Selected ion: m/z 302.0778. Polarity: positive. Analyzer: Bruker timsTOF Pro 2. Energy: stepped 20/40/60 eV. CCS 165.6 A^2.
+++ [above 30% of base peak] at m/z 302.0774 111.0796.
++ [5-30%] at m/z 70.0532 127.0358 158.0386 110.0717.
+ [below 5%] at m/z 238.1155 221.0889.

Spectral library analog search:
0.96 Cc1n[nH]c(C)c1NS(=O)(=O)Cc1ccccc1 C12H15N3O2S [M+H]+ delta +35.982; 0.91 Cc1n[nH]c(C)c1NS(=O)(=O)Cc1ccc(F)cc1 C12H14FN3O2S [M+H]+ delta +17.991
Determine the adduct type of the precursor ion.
[M+H]+
Empirical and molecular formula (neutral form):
C12H13F2N3O2S
Peak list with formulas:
158.0386 C5H8N3OS+; 127.0358 C7H5F2+; 110.0717 C5H8N3+
Give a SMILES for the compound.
Cc1n[nH]c(C)c1NS(=O)(=O)Cc1c(F)cccc1F
